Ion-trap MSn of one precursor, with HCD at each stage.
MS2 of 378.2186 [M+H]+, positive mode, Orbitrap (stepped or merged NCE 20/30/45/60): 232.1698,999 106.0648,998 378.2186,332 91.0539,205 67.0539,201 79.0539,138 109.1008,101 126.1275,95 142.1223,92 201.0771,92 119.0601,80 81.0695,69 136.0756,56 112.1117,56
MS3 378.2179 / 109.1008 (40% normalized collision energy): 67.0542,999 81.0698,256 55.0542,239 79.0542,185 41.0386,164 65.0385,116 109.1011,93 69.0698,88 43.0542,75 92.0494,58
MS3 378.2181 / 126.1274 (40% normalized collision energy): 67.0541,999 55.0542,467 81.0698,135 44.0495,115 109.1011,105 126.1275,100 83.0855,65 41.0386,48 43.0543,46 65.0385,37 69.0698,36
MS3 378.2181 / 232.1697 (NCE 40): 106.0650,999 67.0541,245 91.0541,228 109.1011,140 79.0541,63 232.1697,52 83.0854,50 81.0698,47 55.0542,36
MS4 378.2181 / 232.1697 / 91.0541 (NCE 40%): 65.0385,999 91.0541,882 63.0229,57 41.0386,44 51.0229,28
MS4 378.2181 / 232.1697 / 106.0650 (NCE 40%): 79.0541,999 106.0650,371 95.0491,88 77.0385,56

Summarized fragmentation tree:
C23H28N3O2+, minus C15H15N3O2 gives C8H13+
C23H28N3O2+, minus C15H12N2O2 gives C8H16N+
C23H28N3O2+, minus C8H6N2O gives C15H22NO+, minus C8H15NO gives C7H7+
C23H28N3O2+, minus C8H6N2O gives C15H22NO+, minus C8H14O gives C7H8N+
{"formula": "C23H27N3O2", "smiles": "c1cccc(C(C(=O)NC2CCCCCC2CO)n2cnc3ccccc32)c1"}
